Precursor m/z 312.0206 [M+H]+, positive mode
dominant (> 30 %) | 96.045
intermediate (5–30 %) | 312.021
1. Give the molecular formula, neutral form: C12H10ClN3O3S
2. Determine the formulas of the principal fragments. 96.045 C5H6NO+
3. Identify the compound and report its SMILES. Cc1cnc(CNS(=O)(=O)c2ccc(C#N)cc2Cl)o1
4. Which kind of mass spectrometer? Bruker timsTOF Pro 2
5. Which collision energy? 20 eV
6. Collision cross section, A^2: 168.8
